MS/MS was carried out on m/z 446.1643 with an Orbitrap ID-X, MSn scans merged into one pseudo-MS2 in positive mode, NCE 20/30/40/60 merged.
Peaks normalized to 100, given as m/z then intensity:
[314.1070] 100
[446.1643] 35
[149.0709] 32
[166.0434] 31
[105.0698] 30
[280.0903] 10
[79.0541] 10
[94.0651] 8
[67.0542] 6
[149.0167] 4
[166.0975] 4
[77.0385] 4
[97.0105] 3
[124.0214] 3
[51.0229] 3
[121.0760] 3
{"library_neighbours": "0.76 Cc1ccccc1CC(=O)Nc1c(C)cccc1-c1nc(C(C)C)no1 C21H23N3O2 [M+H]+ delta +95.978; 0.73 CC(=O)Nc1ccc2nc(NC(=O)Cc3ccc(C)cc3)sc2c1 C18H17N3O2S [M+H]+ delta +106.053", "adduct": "[M+H]+", "neutral_mass": "445.1572", "formula": "C24H23N5O2S", "diagnostic_ions": "77.0385 = phenyl", "smiles": "Cc1cccc(CC(=O)Nc2cc(-c3cccs3)nn2-c2nc(=O)c3c([nH]2)CCCC3)c1"}
